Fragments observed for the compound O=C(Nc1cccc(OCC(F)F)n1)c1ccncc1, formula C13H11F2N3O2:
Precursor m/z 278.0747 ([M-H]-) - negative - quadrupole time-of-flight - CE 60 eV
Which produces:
78.0344;75 C5H4N- | 92.0130;100 C5H2NO- | 135.0201;38 C6H3N2O2- | 141.0462;39 | 145.0412;37 | 169.0411;54 | 170.0349;58 | 208.0514;83 C12H6N3O-
Ion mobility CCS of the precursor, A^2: 160.4
